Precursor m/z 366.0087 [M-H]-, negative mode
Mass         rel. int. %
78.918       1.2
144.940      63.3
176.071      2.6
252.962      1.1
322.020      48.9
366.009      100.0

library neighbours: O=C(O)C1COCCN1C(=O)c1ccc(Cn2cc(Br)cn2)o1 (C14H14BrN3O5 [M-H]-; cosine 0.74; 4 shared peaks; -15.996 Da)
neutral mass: 367.0168
formula: C14H14BrN3O4
fragments: 322.020 C13H13BrN3O2-, 144.940 C3H2BrN2-
smiles: O=C(O)C1CCCN1C(=O)c1ccc(Cn2cc(Br)cn2)o1
instrument: Bruker timsTOF Pro 2
collision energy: 20 eV
ccs: 183.6
